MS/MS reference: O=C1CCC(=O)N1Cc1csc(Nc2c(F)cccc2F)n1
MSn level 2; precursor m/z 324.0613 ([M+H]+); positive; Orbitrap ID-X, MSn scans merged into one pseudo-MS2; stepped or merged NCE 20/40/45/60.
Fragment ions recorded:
- dominant (over 30%): 225.0293 [C10H7F2N2S+],324.0613 [C14H12F2N3O2S+]
- intermediate (5 to 30%): 44.9794,63.0229,70.9949,86.0058 [C3H4NS+],140.0305,148.0304,181.0571,198.0182
- minor (up to 5%): 127.0352,205.0230 [C10H6FN2S+]
